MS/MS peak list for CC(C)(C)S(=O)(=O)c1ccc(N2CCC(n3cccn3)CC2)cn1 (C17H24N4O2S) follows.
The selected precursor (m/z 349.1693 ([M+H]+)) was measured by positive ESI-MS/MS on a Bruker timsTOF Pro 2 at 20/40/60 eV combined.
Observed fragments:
+++ [above 30% of base peak]	207.059, 275.097
++ [5-30%]	105.045, 131.061, 144.069, 153.012, 158.084, 159.092, 161.108, 179.028, 179.064, 206.051, 229.145, 277.094, 293.107, 349.170
+ [below 5%]	118.062, 132.081, 192.036, 209.057
